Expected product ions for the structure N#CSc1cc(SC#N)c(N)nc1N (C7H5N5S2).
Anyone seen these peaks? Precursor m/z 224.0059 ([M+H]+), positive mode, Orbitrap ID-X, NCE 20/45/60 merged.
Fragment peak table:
intense [> 30 %]: m/z 169.9843, 196.9953, 224.0064
moderate [5–30 %]: m/z 62.0184, 127.9623, 138.0121, 153.0230, 154.9732, 164.0153
faint [≤ 5 %]: m/z 43.0290, 46.9949, 61.0106, 79.0211, 100.9513, 111.0010, 137.0045
